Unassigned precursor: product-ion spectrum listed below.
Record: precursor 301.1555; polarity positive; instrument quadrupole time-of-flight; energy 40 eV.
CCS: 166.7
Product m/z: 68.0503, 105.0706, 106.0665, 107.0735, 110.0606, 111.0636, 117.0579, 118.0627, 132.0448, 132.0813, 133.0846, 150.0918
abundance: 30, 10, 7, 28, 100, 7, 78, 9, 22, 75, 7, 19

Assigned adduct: [M+H]+. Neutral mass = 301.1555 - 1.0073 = 300.1482 Da.
Filtering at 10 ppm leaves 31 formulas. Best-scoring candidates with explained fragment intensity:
C17H20N2O3 +2.8 ppm, 87%
C11H21N6O2P +6.2 ppm, 87%
C10H17FN8O2 +7.9 ppm, 88%
Tie-break: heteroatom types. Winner C17H20N2O3 (+2.8 ppm, RDBE 9); runner-up C10H17FN8O2 needs more element kinds.
Formulas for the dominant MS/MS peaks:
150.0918 C9H12NO+, loss of C8H9NO2
132.0813 C9H10N+, loss of C8H11NO3
132.0448 C8H6NO+, loss of C9H15NO2
117.0579 C8H7N+, loss of C9H14NO3
110.0606 C6H8NO+, loss of C11H13NO2
107.0735 C7H9N+, loss of C10H12NO3
68.0503 C4H6N+, loss of C13H15NO3
Fragmentation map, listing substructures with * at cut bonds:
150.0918 *N1CCOCc2ccccc21
110.0606 *Cc1c(C)noc1C
Taken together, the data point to Cc1noc(C)c1CCC(=O)N1CCOCc2ccccc21 (C17H20N2O3).
